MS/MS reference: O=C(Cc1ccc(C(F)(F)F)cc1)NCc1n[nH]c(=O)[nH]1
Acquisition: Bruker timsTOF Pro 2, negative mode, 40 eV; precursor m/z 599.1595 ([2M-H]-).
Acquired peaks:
**Intense [above 30% of base peak]** 113.0469 [C3H5N4O-], 299.0765 [C12H10F3N4O2-]
**Moderate [5-30%]** 139.0260 [C4H3N4O2-], 185.0220 [C9H4F3O-]
CCS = 224.7
